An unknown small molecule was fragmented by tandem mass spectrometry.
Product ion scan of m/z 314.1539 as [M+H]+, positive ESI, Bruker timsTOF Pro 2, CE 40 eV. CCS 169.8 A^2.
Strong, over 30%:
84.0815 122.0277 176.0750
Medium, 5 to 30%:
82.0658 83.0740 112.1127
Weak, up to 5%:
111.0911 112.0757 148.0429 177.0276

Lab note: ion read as [M+H]+, so M = 314.1539 - 1.0073 = 313.1466 Da.
Taking C14H23N3O3S from the 33 candidates at 10 ppm (+2.0 ppm error, RDBE 5).
Fragment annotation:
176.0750 C7H14NO2S+, loss of C7H10N2O
148.0429 C5H10NO2S+, loss of C9H14N2O
122.0277 C3H8NO2S+, loss of C11H16N2O
112.1127 C7H14N+, loss of C7H10N2O3S
84.0815 C5H10N+, loss of C9H14N2O3S; tetrahydropyridinium (piperidine type)
83.0740 C5H9N+, loss of C9H15N2O3S
82.0658 C5H8N+, loss of C9H16N2O3S
Fragment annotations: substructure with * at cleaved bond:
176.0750 *C1CCCN(S(=O)(=O)CC)C1
82.0658 *C1(C#N)CCC1
So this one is N-[(1-cyanocyclobutyl)methyl]-1-(ethanesulfonyl)piperidine-3-carboxamide, C14H23N3O3S, with SMILES CCS(=O)(=O)N1CCCC(C(=O)NCC2(C#N)CCC2)C1.
